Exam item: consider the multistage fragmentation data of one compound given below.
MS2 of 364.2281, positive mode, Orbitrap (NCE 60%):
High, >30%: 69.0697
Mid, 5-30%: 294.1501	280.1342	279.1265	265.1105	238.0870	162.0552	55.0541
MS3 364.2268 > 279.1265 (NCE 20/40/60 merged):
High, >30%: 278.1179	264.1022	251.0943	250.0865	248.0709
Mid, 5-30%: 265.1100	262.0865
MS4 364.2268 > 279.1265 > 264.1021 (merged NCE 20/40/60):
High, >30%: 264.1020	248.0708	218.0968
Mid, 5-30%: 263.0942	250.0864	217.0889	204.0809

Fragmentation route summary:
C24H30NO2+ -(C6H13)-> C18H17NO2+ -(CH3)-> C17H14NO2+
How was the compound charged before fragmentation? [M+H]+. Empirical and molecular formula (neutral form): C24H29NO2. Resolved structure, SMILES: Cc1cc2c(cc1C1(c3ccc(C(=O)O)cn3)CC1)C(C)(C)CCC2(C)C.
